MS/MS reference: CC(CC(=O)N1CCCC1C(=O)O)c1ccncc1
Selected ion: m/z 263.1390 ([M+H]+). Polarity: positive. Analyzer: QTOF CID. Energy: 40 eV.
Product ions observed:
70.066 : 9.6 "C4H8N+"
79.042 : 2.1 "C5H5N+"
92.050 : 4.5 "C6H6N+"
105.057 : 3.7 "C7H7N+"
106.066 : 25.2 "C7H8N+"
107.074 : 17.3 "C7H9N+"
112.077 : 8.6 "C6H10NO+"
116.071 : 2.6 "C5H10NO2+"
120.082 : 100.0 "C8H10N+"
148.076 : 14.9 "C9H10NO+"
166.087 : 8.3 "C9H12NO2+"
CCS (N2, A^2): 159.1
